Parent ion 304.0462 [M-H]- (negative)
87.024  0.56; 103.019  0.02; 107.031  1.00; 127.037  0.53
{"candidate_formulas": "C12H13F2NO4S (+0.5 ppm), C9H13FN5O2PS (+7.6 ppm), C18H11NO2S (+8.0 ppm); 58 CHNOPSFCl formulas within 10 ppm", "formula": "C12H13F2NO4S", "rdbe": "6", "smiles": "C=CCN(CC(=O)O)S(=O)(=O)c1cccc(C(F)F)c1", "instrument": "Bruker timsTOF Pro 2", "collision_energy": "60 eV", "ccs": "160.8"}
